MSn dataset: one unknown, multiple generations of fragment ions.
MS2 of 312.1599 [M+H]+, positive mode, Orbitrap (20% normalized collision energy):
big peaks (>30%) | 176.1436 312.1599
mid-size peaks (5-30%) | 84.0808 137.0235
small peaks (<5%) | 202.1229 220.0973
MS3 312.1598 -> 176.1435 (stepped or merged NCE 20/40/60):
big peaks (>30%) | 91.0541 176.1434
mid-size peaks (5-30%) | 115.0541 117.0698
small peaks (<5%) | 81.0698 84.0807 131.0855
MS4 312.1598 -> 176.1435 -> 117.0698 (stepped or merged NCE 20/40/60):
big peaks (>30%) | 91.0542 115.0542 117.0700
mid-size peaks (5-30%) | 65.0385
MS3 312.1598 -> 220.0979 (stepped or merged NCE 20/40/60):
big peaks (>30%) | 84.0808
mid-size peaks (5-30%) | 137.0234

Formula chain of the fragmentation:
C19H22NO3+ -(C7H4O3)-> C12H18N+ -(C3H9N)-> C9H9+
C19H22NO3+ -(C7H8)-> C12H14NO3+
{"formula": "C19H21NO3", "smiles": "O=C(c1ccc(O)cc1O)N1CCCCC1Cc1ccccc1"}
